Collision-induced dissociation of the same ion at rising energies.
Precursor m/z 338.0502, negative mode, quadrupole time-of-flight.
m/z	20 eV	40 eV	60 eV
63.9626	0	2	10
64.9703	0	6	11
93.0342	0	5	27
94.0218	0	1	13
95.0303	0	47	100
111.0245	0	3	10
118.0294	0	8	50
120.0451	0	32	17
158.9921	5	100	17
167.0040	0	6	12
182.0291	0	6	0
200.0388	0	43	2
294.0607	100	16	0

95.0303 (C6H4F-) becomes the base peak at high energy, while 294.0607 (C14H13FNO3S-) holds that role at low energy.
ADDUCT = [M-H]-
FORMULA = C15H14FNO5S
SMILES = COc1ccccc1CNS(=O)(=O)c1ccc(F)c(C(=O)O)c1
